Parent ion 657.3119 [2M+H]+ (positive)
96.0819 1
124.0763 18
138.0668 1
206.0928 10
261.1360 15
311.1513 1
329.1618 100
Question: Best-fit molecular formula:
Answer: C17H20N4O3
Question: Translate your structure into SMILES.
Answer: O=C(NC1CC(=O)N(C2CC2)C1)c1ccnc(NC(=O)C2CC2)c1
Question: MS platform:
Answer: Bruker timsTOF Pro 2
Question: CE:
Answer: 40 eV
Question: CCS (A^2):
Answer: 247.2
